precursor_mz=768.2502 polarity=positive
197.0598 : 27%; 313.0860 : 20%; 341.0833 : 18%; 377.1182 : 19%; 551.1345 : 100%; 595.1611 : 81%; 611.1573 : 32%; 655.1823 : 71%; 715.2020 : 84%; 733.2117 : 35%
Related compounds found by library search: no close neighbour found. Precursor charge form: [M+NH4]+. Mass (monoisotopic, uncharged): 750.2160. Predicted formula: C38H38O16. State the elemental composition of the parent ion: C38H42NO16+. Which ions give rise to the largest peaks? 733.2117 C38H37O15+, 715.2020 C38H35O14+, 655.1823 C36H31O12+, 611.1573 C34H27O11+, 595.1611 C34H27O10+. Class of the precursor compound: Lignans, neolignans and related compounds. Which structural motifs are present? ester, ketone, phenol, alcohol, benzene ring, epoxide. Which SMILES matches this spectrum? C1C(=O)C23OC2(C(=O)c2ccc(-c4ccc5c(c4O)C(O)C46OC4(C5=O)C(C(C)OC(C)=O)C(C)(O)CC6=O)c(O)c2C3O)C(C(C)OC(C)=O)C1(C)O. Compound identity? Julichrome Q3-3. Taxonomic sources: Streptomyces afghaniensis. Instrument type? Orbitrap ID-X. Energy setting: NCE 15/20/60 merged.
